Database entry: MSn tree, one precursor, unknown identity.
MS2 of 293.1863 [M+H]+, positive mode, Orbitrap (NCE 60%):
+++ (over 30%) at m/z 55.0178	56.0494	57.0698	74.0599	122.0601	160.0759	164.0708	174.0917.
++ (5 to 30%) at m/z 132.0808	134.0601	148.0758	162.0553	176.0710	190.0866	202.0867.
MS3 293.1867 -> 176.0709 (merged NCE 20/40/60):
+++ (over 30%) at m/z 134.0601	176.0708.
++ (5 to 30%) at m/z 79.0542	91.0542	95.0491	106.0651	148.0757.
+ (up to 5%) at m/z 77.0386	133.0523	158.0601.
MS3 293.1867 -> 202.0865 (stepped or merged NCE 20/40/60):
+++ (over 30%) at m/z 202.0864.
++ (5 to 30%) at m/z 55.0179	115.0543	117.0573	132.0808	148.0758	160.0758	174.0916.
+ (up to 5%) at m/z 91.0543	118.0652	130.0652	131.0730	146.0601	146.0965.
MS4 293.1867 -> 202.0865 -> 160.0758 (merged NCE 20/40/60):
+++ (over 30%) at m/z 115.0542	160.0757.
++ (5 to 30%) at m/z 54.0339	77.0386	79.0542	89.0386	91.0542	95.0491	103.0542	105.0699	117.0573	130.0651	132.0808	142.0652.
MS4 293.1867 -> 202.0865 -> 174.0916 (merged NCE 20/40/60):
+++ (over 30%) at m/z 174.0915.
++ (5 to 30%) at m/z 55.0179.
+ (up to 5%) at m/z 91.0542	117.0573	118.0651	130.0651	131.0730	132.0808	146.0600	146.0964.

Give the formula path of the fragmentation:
C16H25N2O3+ -(C6H15NO)-> C10H10NO2+
C16H25N2O3+ -(C4H13NO)-> C12H12NO2+ -(C2H2O)-> C10H10NO+
C16H25N2O3+ -(C4H13NO)-> C12H12NO2+ -(CO)-> C11H12NO+
1. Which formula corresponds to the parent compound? C16H24N2O3
2. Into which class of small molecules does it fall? Hydroquinolines
3. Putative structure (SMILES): N1C(=O)CCc2c1cccc2OCC(O)CNC(C)(C)C
4. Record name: Carteolol
